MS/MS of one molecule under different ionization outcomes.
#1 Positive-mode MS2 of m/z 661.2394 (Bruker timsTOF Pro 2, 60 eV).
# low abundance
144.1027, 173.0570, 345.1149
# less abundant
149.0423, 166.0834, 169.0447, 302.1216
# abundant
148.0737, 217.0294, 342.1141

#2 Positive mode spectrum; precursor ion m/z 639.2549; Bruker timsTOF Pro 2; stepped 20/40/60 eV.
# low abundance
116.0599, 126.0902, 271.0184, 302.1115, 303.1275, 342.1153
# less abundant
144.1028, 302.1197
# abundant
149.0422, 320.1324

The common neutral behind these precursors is 319.1251 from 661.2394 as [2M+Na]+; 319.1238 from 639.2549 as [2M+H]+.
1. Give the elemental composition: C17H21NO3S
2. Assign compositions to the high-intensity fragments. from the [2M+Na]+ precursor, 342.1141 C17H21NNaO3S+, 217.0294 C10H10NaO2S+, 166.0834 C7H13NNaO2+, 149.0423 C9H9S+, 148.0737 C7H11NNaO+
3. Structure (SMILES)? C(C(C)C(=O)O)N(C(=O)C1SCCc2ccccc21)C1CC1
4. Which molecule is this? 3-[N-cyclopropyl-1-(3,4-dihydro-1H-2-benzothiopyran-1-yl)formamido]-2-methylpropanoic acid
